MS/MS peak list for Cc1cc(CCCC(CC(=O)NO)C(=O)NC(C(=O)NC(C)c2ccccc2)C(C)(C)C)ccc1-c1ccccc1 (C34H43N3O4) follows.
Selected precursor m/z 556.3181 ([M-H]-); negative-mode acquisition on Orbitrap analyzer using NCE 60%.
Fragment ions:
LARGE (above 30% of base peak): 306.1487 [C20H20NO2-] | MEDIUM (5-30%): 96.0086 [C4H2NO2-]; 110.0241 [C5H4NO2-]; 181.1015 [C14H13-]; 233.1649 [C14H21N2O-]; 319.1564 | SMALL (below 5%): 97.0164 [C4H3NO2-]; 154.1229; 167.0947 [C9H13NO2-]; 168.1021 [C9H14NO2-]; 202.0742 [C11H10N2O2-]; 314.1624 [C18H22N2O3-]
